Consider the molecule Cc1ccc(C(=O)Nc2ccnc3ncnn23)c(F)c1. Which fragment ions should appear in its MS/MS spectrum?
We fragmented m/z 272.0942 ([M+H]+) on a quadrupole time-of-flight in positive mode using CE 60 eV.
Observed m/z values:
83.0292,67
89.0387,7 (C7H5+)
109.0453,100 (C7H6F+)
137.0402,34 (C8H6FO+)
